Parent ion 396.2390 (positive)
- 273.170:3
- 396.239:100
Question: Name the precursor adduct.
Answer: [M+H]+
Question: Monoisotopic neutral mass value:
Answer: 395.2321
Question: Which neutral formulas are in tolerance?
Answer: C22H29N5O2 (-1.0 ppm), C19H35F2NO3S (+2.9 ppm), C16H35Cl2N7 (-3.5 ppm); 19 CHNOPSFCl formulas within 5 ppm
Question: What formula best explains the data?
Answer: C22H29N5O2
Question: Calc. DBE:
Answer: 11
Question: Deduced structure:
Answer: COc1cccc(NC(=O)CCC2CCN(c3cc(NC4CC4)ncn3)CC2)c1
Question: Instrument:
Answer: Orbitrap ID-X
Question: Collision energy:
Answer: NCE 20
